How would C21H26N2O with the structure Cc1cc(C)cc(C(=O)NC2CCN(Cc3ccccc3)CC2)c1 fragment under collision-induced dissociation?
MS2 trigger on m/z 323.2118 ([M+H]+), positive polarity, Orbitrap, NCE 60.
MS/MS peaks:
> 30 % at m/z 91.0538 [C7H7+]; 133.0644 [C9H9O+].
5–30 % at m/z 105.0694 [C8H9+]; 123.0800.
≤ 5 % at m/z 82.0647 [C5H8N+]; 174.1275 [C12H16N+].
